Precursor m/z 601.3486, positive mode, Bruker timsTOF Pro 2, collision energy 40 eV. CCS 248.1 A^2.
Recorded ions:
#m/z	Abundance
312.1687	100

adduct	[2M+Na]+
formula	C16H23N3O2
